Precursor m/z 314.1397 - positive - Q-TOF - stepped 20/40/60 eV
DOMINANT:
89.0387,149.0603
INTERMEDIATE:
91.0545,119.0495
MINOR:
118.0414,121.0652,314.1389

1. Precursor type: [M+H]+
2. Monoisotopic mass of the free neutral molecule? 313.1314
3. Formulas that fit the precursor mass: C11H25ClN3O3P (+0.7 ppm), C10H21ClFN5O3 (+2.3 ppm), C8H20FN7O3S (-2.6 ppm), C18H19NO4 (+3.2 ppm), C19H20FNS (+7.6 ppm); 36 CHNOPSFCl formulas within 10 ppm
4. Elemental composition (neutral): C18H19NO4
5. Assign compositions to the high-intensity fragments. 149.0603 C9H9O2+, 121.0652 C8H9O+, 119.0495 C8H7O+, 91.0545 C7H7+, 89.0387 C7H5+
6. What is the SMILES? C(=O)(NCCc1ccc2c(c1)OCO2)c1ccc(COC)cc1
